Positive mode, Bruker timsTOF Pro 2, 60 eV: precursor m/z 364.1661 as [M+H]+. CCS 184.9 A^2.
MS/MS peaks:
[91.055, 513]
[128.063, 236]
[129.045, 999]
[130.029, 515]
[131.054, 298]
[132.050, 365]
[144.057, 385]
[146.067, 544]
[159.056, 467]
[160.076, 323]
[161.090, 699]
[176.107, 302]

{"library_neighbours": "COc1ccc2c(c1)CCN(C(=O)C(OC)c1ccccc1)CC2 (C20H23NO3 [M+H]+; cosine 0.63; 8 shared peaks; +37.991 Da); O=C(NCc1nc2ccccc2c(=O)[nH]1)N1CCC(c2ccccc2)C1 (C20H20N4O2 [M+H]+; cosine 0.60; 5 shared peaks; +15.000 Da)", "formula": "C21H21N3O3", "precursor_ion": "C21H22N3O3+", "fragments": "130.029 C8H4NO+, 129.045 C8H5N2+, 91.055 C7H7+", "diagnostic_ions": "91.055 = benzyl/tropylium", "smiles": "COc1cccc2c1CCN(C(=O)Cn1cnc3ccccc3c1=O)CC2", "name": "3-[2-(6-methoxy-2,3,4,5-tetrahydro-1H-3-benzazepin-3-yl)-2-oxoethyl]-3,4-dihydroquinazolin-4-one"}
